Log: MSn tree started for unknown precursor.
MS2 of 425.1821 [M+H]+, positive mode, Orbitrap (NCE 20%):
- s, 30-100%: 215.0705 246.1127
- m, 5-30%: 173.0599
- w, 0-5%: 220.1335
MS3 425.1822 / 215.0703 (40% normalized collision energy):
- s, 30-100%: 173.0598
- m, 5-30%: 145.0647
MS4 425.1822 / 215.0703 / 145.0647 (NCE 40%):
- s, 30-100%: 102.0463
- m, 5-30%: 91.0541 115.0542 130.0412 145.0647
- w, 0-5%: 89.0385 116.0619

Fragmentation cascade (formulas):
C22H25N4O5+, minus C9H14N4O2 gives C13H11O3+, minus C3H2O2 gives C10H9O+
Q: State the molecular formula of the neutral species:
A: C22H24N4O5
Q: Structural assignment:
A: COc1ccc(C2C(C(=O)Nc3cccc(C(=O)NC(N)=O)c3)CCC(=O)N2C)cc1
